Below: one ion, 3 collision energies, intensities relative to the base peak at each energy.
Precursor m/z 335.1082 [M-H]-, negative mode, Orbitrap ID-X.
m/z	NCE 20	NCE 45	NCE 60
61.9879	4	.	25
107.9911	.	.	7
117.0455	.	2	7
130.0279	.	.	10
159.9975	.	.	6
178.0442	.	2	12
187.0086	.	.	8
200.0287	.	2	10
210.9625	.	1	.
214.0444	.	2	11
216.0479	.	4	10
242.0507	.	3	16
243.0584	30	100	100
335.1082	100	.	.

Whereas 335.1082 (C17H15N6S-) is the most intense fragment under gentle conditions, 243.0584 (C11H9N5S-) prevails under harsh ones.
Major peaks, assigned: 243.0584 C11H9N5S-; 242.0507 C11H8N5S-; 178.0442 C8H8N3S-. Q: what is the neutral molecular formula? C17H16N6S. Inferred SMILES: CCc1nc(Nc2cnn(Cc3ccccn3)c2)c2ccsc2n1.
